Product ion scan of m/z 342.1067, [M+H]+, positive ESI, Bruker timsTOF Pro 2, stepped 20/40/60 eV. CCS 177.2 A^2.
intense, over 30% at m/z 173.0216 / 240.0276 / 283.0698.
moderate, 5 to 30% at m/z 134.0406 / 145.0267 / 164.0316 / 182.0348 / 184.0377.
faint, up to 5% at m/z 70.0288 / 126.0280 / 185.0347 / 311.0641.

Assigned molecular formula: C15H14F3N3O3. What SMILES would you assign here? CNC(=O)C(C)NC(=O)c1cc(-c2ccccc2C(F)(F)F)on1.
